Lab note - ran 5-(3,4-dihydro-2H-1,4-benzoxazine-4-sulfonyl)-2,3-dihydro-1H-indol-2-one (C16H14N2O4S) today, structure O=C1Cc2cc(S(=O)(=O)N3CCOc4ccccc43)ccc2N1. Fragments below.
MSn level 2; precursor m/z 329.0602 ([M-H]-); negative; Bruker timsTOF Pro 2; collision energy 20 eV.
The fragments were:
strong (>30%): 147.0325 194.9996 [C8H5NO3S-] 329.0600 [C16H13N2O4S-]
medium (5-30%): 131.0375 [C8H5NO-]
